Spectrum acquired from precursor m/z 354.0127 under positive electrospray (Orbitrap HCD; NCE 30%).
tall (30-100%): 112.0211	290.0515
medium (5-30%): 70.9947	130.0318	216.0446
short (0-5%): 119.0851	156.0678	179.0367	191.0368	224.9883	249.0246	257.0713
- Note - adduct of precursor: [M+H]+
- Candidate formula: C14H12ClN3O2S2
- Anyone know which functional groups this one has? sulfone, benzene ring, imidazole, thiazole, aryl chloride
- What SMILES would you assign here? Cc1nc(CS(=O)(=O)c2nccn2-c2cccc(Cl)c2)cs1
